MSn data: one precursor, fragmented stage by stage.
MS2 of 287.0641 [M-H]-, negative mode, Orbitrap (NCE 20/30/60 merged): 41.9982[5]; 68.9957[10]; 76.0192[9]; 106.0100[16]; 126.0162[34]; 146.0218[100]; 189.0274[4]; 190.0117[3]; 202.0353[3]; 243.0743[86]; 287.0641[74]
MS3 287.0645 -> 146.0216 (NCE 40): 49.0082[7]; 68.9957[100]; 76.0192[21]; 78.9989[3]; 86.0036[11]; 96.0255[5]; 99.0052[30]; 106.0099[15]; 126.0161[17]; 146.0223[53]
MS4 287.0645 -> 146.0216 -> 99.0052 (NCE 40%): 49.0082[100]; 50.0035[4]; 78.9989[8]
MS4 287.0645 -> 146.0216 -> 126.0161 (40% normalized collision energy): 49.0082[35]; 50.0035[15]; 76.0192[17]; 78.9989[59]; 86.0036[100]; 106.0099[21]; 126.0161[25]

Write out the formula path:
C12H10F3N2O3- -(C6H7NO3)-> C6H3F3N- -(CH2FN)-> C5HF2-
C12H10F3N2O3- -(C6H7NO3)-> C6H3F3N- -(FH)-> C6H2F2N-
1. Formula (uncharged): C12H11F3N2O3
2. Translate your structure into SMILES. O=C(O)C1CCN(C(=O)c2ccc(C(F)(F)F)cn2)C1
